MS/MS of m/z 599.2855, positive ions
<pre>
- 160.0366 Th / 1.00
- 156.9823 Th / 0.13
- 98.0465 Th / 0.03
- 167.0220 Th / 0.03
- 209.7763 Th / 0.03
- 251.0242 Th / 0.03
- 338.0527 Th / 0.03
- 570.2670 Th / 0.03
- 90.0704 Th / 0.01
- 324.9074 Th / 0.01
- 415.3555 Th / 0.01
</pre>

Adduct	[2M+Na]+
Neutral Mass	288.1474
Formula	C16H20N2O3
Groups	carboxylic acid; amide; pyridine; pyrrolidine
Smiles	Cc1cccc(C(=O)N2C(C(=O)O)CC3CCCCC32)n1
Instrument	Bruker timsTOF Pro 2
Collision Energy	60 eV
Ccs	233.9
